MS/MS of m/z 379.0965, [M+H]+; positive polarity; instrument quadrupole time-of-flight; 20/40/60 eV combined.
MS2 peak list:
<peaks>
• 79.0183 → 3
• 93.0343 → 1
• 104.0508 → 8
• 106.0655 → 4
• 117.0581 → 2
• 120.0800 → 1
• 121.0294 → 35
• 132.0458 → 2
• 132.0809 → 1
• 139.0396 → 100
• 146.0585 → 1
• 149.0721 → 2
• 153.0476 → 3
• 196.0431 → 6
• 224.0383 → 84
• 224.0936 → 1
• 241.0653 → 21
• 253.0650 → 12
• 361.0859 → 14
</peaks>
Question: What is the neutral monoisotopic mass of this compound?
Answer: 378.0886
Question: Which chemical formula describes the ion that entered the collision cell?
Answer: C17H19N2O6S+
Question: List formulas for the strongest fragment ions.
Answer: 224.0383 C10H10NO3S+, 139.0396 C7H7O3+, 121.0294 C7H5O2+
Question: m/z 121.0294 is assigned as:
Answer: C7H5O2+
Question: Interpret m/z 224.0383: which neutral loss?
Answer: C7H9NO3
Question: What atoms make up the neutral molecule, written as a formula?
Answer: C17H18N2O6S
Question: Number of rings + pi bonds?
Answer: 10
Question: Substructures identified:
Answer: carboxylic acid; amide; aniline nitrogen; sulfonamide; benzene ring; furan
Question: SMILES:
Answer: Cc1oc(CNC(=O)c2cccc(N3CCCS3(=O)=O)c2)cc1C(=O)O
Question: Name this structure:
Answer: 5-({[3-(1,1-dioxo-1lambda6,2-thiazolidin-2-yl)phenyl]formamido}methyl)-2-methylfuran-3-carboxylic acid
